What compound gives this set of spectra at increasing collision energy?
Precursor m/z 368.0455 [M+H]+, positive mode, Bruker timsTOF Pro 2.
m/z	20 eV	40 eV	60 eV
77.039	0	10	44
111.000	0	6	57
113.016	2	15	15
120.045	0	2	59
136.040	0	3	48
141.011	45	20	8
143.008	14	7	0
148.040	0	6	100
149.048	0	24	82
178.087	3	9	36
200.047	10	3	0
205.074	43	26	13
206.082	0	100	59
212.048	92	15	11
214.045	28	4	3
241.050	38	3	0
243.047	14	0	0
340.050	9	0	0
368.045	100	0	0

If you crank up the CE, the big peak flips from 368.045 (C17H16Cl2NO4+) to 148.040 (C8H6NO2+).
For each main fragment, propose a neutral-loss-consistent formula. 212.048 C10H11ClNO2+; 206.082 C11H12NO3+; 205.074 C11H11NO3+; 200.047 C9H11ClNO2+; 178.087 C10H12NO2+; 149.048 C8H7NO2+; 148.040 C8H6NO2+; 141.011 C7H6ClO+
What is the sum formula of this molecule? C17H15Cl2NO4
Best-matching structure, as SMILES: O=C(COc1ccccc1Cl)Nc1cc2c(cc1Cl)OCCCO2
